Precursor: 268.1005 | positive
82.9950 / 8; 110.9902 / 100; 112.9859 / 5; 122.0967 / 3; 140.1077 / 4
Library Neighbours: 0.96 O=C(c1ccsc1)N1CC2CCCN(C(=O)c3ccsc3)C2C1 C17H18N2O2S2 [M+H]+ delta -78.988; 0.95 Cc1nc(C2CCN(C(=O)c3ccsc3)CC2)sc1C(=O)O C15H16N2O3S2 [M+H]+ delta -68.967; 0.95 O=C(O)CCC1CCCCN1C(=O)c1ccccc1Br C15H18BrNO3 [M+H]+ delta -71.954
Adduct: [M+H]+
Formula: C13H17NO3S
Fragments: 140.1077 C8H14NO+, 110.9902 C5H3OS+, 82.9950 C4H3S+
Groups: carboxylic acid; amide; piperidine; thiophene
Smiles: O=C(O)CCC1CCCCN1C(=O)c1ccsc1
Name: 3-[1-(thiophene-3-carbonyl)piperidin-2-yl]propanoic acid
Instrument: Bruker timsTOF Pro 2
Collision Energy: 40 eV
Ccs: 155.4
